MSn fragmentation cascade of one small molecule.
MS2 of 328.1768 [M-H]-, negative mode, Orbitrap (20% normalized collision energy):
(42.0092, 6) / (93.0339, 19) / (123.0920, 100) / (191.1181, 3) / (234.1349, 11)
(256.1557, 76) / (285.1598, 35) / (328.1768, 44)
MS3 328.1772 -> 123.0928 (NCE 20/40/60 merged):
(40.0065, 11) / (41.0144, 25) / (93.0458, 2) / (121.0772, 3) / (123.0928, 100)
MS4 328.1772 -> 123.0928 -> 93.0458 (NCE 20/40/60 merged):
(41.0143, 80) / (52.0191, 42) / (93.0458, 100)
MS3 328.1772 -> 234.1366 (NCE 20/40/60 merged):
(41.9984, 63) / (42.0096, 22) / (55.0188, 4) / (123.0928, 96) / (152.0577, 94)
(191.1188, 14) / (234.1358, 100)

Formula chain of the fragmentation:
C17H22N5O2- -(C6H6O)-> C11H16N5O-
Question: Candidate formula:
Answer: C17H23N5O2
Question: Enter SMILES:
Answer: CC(Oc1ccccc1)C(=O)NCc1nnnn1C1CCCCC1
